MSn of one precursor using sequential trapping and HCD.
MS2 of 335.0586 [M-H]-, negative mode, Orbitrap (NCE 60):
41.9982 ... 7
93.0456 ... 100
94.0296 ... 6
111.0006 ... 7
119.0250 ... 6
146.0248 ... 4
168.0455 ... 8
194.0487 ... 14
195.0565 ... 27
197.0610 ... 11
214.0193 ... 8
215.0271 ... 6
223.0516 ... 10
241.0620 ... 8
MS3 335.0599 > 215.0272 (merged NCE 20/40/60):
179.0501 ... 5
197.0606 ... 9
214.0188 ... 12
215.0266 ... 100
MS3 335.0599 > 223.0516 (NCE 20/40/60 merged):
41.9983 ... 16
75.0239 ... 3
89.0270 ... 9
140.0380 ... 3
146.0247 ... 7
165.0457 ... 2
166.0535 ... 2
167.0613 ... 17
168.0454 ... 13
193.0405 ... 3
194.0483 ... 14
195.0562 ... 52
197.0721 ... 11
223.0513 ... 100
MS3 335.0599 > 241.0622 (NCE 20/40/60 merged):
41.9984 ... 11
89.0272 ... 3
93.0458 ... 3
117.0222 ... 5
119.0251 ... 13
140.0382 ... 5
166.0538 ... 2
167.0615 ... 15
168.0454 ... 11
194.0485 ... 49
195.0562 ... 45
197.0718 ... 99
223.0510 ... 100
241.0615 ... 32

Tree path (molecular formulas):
C19H12ClN2O2- -(C6H4N2O)-> C13H8ClO-
C19H12ClN2O2- -(C6H5Cl)-> C13H7N2O2-
1. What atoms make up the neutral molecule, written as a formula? C19H13ClN2O2
2. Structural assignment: O=C(Nc1ccncc1)c1ccccc1C(=O)c1ccc(Cl)cc1
